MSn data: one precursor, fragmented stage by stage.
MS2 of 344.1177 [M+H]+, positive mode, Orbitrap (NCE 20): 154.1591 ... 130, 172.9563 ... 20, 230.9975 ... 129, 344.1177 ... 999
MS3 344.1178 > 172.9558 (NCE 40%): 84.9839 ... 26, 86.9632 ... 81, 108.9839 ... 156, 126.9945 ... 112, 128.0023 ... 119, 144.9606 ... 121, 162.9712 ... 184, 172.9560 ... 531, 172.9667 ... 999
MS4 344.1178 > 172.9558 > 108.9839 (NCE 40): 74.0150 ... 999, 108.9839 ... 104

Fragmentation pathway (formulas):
C17H24Cl2NO2+ -(C10H21NO)-> C7H3Cl2O+ -(CHClO)-> C6H2Cl+
Formula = C17H23Cl2NO2
Smiles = CC(CN1C(C)CCCC1C)OC(=O)c1ccc(Cl)cc1Cl
